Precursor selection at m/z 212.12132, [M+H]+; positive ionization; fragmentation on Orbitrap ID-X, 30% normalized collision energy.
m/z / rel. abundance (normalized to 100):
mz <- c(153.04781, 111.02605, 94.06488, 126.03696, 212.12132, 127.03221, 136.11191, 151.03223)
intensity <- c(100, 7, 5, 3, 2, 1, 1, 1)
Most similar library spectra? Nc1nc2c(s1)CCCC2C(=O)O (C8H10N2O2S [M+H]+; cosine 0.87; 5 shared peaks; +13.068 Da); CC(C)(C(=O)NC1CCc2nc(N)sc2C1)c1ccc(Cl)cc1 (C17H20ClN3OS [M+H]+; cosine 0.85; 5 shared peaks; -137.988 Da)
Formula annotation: C10H17N3S
Assign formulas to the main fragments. 153.04781 C7H9N2S+
Double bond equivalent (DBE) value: 4
Connectivity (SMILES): CCCNC1CCc2nc(N)sc2C1
